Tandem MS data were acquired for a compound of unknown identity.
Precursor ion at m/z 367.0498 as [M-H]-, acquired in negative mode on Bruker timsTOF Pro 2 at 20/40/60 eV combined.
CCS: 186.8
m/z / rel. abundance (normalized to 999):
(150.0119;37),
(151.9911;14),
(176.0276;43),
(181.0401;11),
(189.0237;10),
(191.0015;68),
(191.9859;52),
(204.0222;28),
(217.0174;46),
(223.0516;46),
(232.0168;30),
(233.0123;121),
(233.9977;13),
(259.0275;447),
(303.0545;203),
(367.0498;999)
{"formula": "C16H14ClFN2O5", "smiles": "Cc1onc(-c2c(F)cccc2Cl)c1C(=O)N1CCOC(C(=O)O)C1", "name": "4-[3-(2-chloro-6-fluorophenyl)-5-methyl-1,2-oxazole-4-carbonyl]morpholine-2-carboxylic acid"}
